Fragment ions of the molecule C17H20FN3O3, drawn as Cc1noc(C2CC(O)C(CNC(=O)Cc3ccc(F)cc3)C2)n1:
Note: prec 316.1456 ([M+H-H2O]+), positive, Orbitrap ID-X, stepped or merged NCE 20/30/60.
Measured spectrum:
79.0539 72; 95.0488 10; 107.0490 35; 109.0446 69; 123.0218 10; 154.0666 12; 163.0871 100; 180.1136 97; 316.1461 31
